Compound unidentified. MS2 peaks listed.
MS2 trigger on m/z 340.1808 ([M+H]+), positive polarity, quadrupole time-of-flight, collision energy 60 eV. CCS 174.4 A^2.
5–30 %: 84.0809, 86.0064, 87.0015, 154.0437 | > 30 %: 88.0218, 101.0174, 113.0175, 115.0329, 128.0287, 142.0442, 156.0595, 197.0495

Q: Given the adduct [M+H]+, what is the neutral mass? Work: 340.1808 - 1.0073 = 339.1735 Da.
Taking C15H25N5O2S from the 32 candidates at 10 ppm (+1.9 ppm error, RDBE 6).
Fragment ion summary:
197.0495 C7H9N4OS+, loss of C8H17NO
156.0595 C6H10N3S+, loss of C9H16N2O2
142.0442 C5H8N3S+, loss of C10H18N2O2
128.0287 C4H6N3S+, loss of C11H20N2O2
113.0175 C4H5N2S+, loss of C11H21N3O2
101.0174 C3H5N2S+, loss of C12H21N3O2
87.0015 C2H3N2S+, loss of C13H23N3O2
Likely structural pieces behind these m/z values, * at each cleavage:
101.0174 *c1nc(C)ns1
87.0015 *c1nsc(*)n1
Identity: 4-(3-methyl-1,2,4-thiadiazol-5-yl)-N-[(1s,3s)-3-ethoxycyclobutyl]-1,4-diazepane-1-carboxamide, C15H25N5O2S, structure CCOC1CC(NC(=O)N2CCCN(c3nc(C)ns3)CC2)C1.
